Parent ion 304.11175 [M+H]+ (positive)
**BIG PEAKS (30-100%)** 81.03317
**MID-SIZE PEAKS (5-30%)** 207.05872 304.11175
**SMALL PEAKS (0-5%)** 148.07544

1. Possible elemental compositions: C9H16F3N3O5 (+0.9 ppm), C15H17N3O2S (+1.1 ppm), C8H17N9S2 (-1.2 ppm); 22 CHNOPSFCl formulas within 5 ppm
2. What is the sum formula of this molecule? C15H17N3O2S
3. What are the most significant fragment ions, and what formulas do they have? 207.05872 C10H11N2OS+, 148.07544 C9H10NO+, 81.03317 C5H5O+
4. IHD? 9
5. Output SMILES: COc1ccc(C(C)=NNC(=S)NCc2ccco2)cc1
6. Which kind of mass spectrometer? Orbitrap ID-X
7. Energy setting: NCE 20%
